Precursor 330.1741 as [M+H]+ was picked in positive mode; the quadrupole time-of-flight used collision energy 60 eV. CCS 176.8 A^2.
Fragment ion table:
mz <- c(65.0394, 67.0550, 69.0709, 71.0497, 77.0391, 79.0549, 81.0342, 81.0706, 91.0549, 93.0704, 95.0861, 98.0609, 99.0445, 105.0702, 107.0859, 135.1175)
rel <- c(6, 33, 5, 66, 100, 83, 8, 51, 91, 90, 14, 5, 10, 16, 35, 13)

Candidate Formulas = C16H27NO4S (+2.3 ppm), C19H24ClN3 (+2.9 ppm), C11H25F2N5O2S (-8.7 ppm); 33 CHNOPSFCl formulas within 10 ppm
Formula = C16H27NO4S
Smiles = CS(=O)(=O)C1(C(=O)NCC2CCC3(CCCCC3)O2)CCC1
Name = 1-methanesulfonyl-N-({1-oxaspiro[4.5]decan-2-yl}methyl)cyclobutane-1-carboxamide
